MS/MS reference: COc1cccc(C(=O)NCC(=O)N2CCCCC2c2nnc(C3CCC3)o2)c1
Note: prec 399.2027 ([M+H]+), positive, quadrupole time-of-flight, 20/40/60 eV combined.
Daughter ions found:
- major, above 30% of base peak: 84.0818 [C5H10N+] 135.0450 [C8H7O2+]
- moderate, 5-30%: 107.0501 [C7H7O+] 125.0718 [C6H9N2O+] 192.0666 [C10H10NO3+] 208.1453 [C11H18N3O+]
- minor, below 5%: 77.0400 [C6H5+] 399.2028 [C21H27N4O4+]
